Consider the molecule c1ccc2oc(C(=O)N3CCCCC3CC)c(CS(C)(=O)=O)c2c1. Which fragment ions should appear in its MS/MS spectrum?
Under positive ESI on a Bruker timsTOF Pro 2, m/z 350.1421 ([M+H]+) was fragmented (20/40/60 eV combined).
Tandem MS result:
m/z 77.0399  2.4; 103.0554  9.5; 131.0500  44.9; 159.0452  46.3; 174.0556  3.2; 186.0557  8.5; 270.1502  100.0; 350.1425  41.7
